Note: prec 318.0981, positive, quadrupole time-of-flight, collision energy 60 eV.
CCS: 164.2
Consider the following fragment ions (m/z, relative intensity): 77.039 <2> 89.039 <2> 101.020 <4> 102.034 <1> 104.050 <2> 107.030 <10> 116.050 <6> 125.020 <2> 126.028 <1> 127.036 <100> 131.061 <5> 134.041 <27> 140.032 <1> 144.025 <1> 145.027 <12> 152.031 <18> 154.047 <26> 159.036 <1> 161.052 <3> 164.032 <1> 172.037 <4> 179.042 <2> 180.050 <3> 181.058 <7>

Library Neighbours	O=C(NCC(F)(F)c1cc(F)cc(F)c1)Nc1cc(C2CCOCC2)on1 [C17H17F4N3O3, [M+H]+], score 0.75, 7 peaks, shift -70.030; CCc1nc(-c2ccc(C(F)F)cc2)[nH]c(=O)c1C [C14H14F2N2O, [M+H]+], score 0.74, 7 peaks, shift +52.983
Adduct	[M+H]+
Candidate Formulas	C9H12F5N5O2 (-0.9 ppm), C12H12ClN9 (+1.3 ppm), C17H11N5O2 (-1.4 ppm), C12H11F4N5O (+2.7 ppm), C12H14F3N5S (-4.3 ppm); 52 CHNOPSFCl formulas within 10 ppm
Formula	C12H11F4N5O
Smiles	O=C(NCCF)Nc1cn(-c2ccccc2C(F)(F)F)nn1
